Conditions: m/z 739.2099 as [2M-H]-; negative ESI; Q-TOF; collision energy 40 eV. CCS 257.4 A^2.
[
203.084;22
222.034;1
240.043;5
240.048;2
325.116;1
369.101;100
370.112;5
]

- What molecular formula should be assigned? C20H19ClN2O3
- In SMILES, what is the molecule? O=C(CCc1ccccc1Cl)NC(Cc1c[nH]c2ccccc12)C(=O)O
- So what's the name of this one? 2-[3-(2-chlorophenyl)propanamido]-3-(1H-indol-3-yl)propanoic acid
